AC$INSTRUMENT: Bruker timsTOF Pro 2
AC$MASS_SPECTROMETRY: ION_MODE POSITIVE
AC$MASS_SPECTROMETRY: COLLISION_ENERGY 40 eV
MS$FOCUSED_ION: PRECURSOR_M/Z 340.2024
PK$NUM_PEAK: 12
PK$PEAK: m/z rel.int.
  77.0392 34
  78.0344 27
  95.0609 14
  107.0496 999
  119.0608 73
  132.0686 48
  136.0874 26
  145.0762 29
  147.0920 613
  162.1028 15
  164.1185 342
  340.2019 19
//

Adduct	[M+H]+
Fragments	164.1185 C9H14N3+; 147.0920 C9H11N2+; 132.0686 C8H8N2+; 119.0608 C7H7N2+; 107.0496 C7H7O+; 77.0392 C6H5+
Formula	C20H25N3O2
Rdbe	10
Groups	amide, benzene ring, pyridine, pyrrolidine
Smiles	n1ccccc1N1CCC(NC(=O)Cc2ccc(OC(C)C)cc2)C1
